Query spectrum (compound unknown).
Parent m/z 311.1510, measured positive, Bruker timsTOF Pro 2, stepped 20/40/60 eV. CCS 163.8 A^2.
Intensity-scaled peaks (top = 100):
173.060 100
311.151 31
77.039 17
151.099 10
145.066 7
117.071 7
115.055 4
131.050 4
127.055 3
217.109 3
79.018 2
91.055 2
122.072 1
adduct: [M+H]+
formula: C17H18N4O2
smiles: c1ccc(Oc2ccc(CNC3CCc4ncnn4C3)o2)cc1
name: N-[(5-phenoxyfuran-2-yl)methyl]-5H,6H,7H,8H-[1,2,4]triazolo[1,5-a]pyridin-6-amine
